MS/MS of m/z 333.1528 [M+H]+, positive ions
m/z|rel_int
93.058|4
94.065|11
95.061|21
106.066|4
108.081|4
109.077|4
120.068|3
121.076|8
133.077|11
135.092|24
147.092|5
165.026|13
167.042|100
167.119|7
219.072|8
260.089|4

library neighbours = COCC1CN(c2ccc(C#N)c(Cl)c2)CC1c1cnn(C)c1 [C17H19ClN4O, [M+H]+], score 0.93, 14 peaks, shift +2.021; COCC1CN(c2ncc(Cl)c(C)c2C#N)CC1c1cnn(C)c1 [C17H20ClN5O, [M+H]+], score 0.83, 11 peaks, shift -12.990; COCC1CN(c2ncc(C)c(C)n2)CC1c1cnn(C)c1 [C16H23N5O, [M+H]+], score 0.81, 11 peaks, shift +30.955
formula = C17H18F2N4O
fragments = 167.042 C8H5F2N2+; 165.026 C8H3F2N2+; 135.092 C8H11N2+
smiles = COCC1CN(c2c(F)cc(C#N)cc2F)CC1c1cnn(C)c1
instrument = Bruker timsTOF Pro 2
collision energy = 40 eV
ccs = 184.6
